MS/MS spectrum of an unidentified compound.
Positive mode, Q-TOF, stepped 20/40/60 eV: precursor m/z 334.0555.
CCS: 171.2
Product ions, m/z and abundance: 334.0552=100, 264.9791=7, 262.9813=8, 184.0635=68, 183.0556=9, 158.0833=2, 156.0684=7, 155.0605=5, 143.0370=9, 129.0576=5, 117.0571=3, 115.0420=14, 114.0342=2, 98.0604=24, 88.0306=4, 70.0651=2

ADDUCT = [M+H]+
FORMULA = C15H16BrN3O
SMILES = Cc1cc(C(=O)N2CCCC2)nn1-c1ccc(Br)cc1
